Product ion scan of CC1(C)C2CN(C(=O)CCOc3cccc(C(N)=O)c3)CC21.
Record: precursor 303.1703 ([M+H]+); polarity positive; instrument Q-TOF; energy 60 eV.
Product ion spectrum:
mz,intensity
175.0393,674
147.0444,716
121.0281,241
119.0495,235
95.0856,177
93.0338,146
91.0544,999
84.0446,779
81.0699,157
79.0543,228
77.0387,353
68.0498,430
Collision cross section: 165.4
